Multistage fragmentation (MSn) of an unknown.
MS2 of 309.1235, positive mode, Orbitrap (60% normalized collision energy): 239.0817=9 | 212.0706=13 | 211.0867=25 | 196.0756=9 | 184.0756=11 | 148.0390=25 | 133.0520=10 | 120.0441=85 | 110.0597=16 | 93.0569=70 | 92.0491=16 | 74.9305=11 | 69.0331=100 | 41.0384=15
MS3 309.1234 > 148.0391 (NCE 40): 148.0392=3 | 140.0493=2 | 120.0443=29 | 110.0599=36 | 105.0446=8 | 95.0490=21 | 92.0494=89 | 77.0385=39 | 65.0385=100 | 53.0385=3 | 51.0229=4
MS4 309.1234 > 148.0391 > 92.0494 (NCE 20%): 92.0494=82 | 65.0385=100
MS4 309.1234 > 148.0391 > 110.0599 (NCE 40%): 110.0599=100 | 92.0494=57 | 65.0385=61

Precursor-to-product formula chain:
C18H17N2O3+ -(C10H11NO)-> C8H6NO2+ -(C2O2)-> C6H6N+
Q: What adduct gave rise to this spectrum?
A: [M+H]+
Q: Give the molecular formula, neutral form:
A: C18H16N2O3
Q: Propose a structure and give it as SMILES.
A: Cc1ccc2c(c1)NC(=O)c1cc(NC(=O)C3CC3)ccc1O2
